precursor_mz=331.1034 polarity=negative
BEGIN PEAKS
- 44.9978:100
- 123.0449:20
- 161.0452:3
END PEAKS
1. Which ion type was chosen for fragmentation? [M+HCOO]-
2. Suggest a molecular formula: C13H18O7
3. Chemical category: Carbohydrates and carbohydrate conjugates
4. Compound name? Gastrodin
5. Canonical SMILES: C1(O)C(O)C(CO)OC(Oc2ccc(CO)cc2)C1O
6. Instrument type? Orbitrap ID-X
7. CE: 20% (normalized)
